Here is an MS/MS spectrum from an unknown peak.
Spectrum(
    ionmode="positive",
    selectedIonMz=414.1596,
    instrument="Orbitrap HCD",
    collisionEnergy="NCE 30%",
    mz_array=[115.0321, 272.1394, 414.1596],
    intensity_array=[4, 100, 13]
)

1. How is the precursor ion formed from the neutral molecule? [M+H]+
2. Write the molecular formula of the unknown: C20H23N5O3S
3. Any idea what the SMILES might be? Cc1csc(NC(=O)CN2CCC3(CC2)NC(=O)N(Cc2ccccc2)C3=O)n1
